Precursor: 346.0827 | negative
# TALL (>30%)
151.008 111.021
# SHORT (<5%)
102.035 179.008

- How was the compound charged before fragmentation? [M-H]-
- Formula: C14H14ClN7O2
- Can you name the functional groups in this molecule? amide, benzene ring, aryl chloride
- Output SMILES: Cc1noc(C(C)NC(=O)Cn2nnc(-c3ccc(Cl)cc3)n2)n1
- Which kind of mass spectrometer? Bruker timsTOF Pro 2
- Which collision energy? 60 eV
- CCS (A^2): 187.4
